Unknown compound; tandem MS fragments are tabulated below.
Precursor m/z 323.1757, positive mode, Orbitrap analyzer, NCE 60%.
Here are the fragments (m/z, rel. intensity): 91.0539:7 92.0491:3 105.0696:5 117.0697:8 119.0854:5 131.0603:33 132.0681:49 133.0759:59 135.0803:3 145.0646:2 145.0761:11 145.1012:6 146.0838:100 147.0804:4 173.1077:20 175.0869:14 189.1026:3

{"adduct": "[M+H]+", "formula": "C20H22N2O2", "smiles": "Cc1nc2ccccc2n1CC(O)COc1ccc2c(c1)CCC2"}
